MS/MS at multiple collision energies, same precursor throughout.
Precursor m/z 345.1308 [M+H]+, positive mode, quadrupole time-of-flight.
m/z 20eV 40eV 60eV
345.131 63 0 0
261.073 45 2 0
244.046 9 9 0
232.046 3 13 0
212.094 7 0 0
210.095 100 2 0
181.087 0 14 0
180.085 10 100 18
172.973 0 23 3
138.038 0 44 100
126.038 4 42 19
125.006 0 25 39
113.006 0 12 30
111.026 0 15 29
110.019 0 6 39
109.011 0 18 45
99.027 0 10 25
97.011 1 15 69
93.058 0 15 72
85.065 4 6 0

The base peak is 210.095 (C11H16NOS+) when the collision energy is low and 138.038 (C7H8NS+) when it is high.
Identify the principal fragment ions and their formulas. 261.073 C10H17N2O2S2+; 232.046 C9H14NO2S2+; 210.095 C11H16NOS+; 180.085 C10H14NS+; 172.973 C6H5O2S2+; 138.038 C7H8NS+; 126.038 C6H8NS+; 111.026 C6H7S+. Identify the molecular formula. C15H24N2O3S2. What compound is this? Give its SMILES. CC1CN(S(=O)(=O)c2ccc(CCNC(=O)C(C)(C)C)s2)C1.
